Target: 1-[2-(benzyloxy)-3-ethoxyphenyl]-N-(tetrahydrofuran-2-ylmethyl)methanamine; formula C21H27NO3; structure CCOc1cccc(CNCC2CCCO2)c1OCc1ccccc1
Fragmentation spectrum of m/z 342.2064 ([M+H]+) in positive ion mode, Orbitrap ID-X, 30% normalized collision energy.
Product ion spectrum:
91.0538 / 100 (C7H7+); 167.0851 / 48 (C13H11+); 195.0798 / 71 (C14H11O+); 241.1219 / 35 (C16H17O2+)
